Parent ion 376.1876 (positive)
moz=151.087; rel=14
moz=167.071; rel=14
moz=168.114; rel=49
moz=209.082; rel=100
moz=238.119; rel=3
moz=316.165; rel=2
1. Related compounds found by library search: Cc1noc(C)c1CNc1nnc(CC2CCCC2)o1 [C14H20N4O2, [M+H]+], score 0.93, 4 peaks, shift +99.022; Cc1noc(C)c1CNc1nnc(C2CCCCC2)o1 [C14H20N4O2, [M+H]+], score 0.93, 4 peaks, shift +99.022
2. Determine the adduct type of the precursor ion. [M+H]+
3. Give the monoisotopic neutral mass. 375.1794
4. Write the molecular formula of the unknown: C19H25N3O5
5. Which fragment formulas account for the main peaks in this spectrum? 209.082 C11H13O4+; 168.114 C8H14N3O+; 151.087 C8H11N2O+
6. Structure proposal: COc1ccc(C(CC(=O)O)NC(=O)c2cc(C(C)(C)C)n[nH]2)cc1OC
7. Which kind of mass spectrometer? Bruker timsTOF Pro 2
8. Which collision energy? 20 eV
9. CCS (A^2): 200.0
